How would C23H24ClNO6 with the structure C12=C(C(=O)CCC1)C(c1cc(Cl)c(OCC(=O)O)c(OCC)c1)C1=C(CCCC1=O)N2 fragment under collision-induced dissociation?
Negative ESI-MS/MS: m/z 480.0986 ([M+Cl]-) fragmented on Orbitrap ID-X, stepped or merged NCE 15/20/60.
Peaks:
140.975 4, 141.983 53, 142.991 58, 158.985 7, 170.014 9, 171.022 51 [C8H8ClO2-], 214.088 26 [C13H12NO2-], 328.076 21 [C18H15ClNO3-], 329.083 7, 340.075 3 [C19H15ClNO3-], 356.071 7 [C19H15ClNO4-], 444.122 100 [C23H23ClNO6-]
